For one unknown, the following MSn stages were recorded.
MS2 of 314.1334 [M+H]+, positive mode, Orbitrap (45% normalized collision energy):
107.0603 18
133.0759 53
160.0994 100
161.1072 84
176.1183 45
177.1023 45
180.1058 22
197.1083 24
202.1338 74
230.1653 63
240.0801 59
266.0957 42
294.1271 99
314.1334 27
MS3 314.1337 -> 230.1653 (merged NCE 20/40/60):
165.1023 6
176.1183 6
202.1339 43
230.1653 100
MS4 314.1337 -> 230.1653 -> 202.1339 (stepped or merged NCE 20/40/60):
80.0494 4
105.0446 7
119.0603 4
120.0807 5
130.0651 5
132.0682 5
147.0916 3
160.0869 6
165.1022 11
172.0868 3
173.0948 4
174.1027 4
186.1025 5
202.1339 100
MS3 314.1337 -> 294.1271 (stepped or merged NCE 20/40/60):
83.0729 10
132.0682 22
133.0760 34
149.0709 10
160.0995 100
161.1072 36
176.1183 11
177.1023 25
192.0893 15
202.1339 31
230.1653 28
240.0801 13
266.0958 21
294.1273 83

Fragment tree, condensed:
C14H21FN3O2S+ -(FH)-> C14H20N3O2S+
Candidate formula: C14H20FN3O2S. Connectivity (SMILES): O=S(=O)(c1ccnc(N2CCCC(F)C2)c1)N1CCCC1. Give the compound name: 2-(3-fluoropiperidin-1-yl)-4-(pyrrolidine-1-sulfonyl)pyridine.
